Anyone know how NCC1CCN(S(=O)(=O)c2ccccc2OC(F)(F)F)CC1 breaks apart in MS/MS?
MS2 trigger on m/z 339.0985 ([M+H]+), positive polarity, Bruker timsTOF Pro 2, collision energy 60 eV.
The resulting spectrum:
x=158.9923 y=2
x=158.0180 y=15
x=150.0361 y=5
x=123.0362 y=5
x=115.0022 y=3
x=111.0253 y=19
x=96.0819 y=10 <C6H10N+>
x=95.0302 y=100
x=92.0269 y=16
x=83.0308 y=15
x=82.0662 y=10 <C5H8N+>
x=75.0244 y=22
x=74.0166 y=12
x=73.0088 y=3
Collision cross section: 169.0
